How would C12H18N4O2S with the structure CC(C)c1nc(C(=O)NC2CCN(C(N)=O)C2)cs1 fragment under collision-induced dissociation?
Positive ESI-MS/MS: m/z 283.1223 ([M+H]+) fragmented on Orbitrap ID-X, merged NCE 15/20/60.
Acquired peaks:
**strong [>30%]** 266.097 153.048
**medium [5-30%]** 172.043 283.123 111.001
**weak [<5%]** 83.990 240.117 138.025 126.037 71.049 70.065
